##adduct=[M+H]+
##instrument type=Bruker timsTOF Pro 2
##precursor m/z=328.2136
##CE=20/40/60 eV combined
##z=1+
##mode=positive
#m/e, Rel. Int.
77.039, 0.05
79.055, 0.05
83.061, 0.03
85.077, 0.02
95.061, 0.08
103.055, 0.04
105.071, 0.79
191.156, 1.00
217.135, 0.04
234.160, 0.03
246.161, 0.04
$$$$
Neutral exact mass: 327.2059. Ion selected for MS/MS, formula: C18H26N5O+. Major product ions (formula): 191.156 C12H19N2+; 105.071 C8H9+; 95.061 C5H7N2+. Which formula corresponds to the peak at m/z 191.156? C12H19N2+. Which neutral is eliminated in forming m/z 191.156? C6H7N3O. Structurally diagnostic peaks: 77.039 = phenyl. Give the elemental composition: C18H25N5O. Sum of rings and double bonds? 9. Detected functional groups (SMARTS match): tertiary amine, urea, benzene ring, piperazine, pyrazole. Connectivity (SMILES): c1cccc(C)c1CN1CCN(C(=O)NCc2c[nH]nc2C)CC1.
